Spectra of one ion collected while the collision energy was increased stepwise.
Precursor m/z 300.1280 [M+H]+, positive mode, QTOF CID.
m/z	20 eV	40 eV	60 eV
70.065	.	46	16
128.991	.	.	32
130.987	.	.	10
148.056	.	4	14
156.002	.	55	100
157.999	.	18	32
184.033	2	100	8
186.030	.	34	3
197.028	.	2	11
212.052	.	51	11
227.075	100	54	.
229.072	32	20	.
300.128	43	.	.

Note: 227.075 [C11H13ClFN2+] is the top peak at low CE, replaced by 156.002 [C7H4ClFN+] once the energy is high.
Peak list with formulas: 227.075 C11H13ClFN2+, 197.028 C9H7ClFN2+, 184.033 C9H8ClFN+, 156.002 C7H4ClFN+, 148.056 C9H7FN+, 128.991 C6H3ClF+, 70.065 C4H8N+. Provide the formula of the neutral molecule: C14H19ClFN3O. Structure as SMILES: CNC(=O)CCN1CCN(c2ccc(F)cc2Cl)CC1.
